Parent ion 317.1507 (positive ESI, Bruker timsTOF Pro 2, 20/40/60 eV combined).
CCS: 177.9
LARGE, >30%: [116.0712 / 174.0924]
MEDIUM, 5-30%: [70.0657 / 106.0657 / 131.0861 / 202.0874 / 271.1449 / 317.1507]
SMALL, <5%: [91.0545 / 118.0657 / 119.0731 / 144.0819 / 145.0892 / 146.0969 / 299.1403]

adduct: [M+H]+
formula: C17H20N2O4
diagnostic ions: 91.0545 = benzyl/tropylium; 70.0657 = pyrrolinium (proline/pyrrolidine immonium)
groups: carboxylic acid; amide; lactam; benzene ring; pyrrolidine
name: 1-{2-[4-(2-oxopyrrolidin-1-yl)phenyl]acetyl}pyrrolidine-2-carboxylic acid
smiles: C1CCC(=O)N1c1ccc(CC(=O)N2CCCC2C(=O)O)cc1
